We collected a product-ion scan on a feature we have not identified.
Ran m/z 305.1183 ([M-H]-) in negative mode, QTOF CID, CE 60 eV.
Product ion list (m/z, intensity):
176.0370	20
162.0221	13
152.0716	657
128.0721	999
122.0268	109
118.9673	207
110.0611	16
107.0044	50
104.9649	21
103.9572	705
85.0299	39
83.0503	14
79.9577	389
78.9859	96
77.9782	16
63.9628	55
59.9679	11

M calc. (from [M-H]-): 305.1183 + 1.0073 = 306.1256 Da
Of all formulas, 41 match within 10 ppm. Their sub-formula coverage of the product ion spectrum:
C12H22N2O5S +2.1 ppm, 96%
C10H19FN6O2S -6.0 ppm, 60%
C11H23N4O2PS -7.7 ppm, 60%
m/z 103.9572: C2O3S- (C12H22N2O5S); unassigned (C10H19FN6O2S).
Fragment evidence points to C12H22N2O5S; deviation +2.1 ppm, 3 rings plus double bonds.
Interpretation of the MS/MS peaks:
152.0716 C8H10NO2-, loss of C4H11NO3S
128.0721 C6H10NO2-, loss of C6H11NO3S
122.0268 C3H8NO2S-, loss of C9H13NO3
118.9673 C2HNO3S-, loss of C10H20NO2
103.9572 C2O3S-, loss of C10H21N2O2
79.9577 O3S-, loss of C12H21N2O2
78.9859 CH3O2S-, loss of C11H18N2O3
Fragment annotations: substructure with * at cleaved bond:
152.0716 *CC(=O)N1CCC(C)(C(*)=O)C1
128.0721 *N1CCC(C)(C(=O)O)C1
103.9572 *C(=O)CS(*)(=O)=O
78.9859 *CS(*)(=O)=O
Structure: CCN(CC)S(=O)(=O)CC(=O)N1CCC(C)(C(=O)O)C1 (C12H22N2O5S).
Exact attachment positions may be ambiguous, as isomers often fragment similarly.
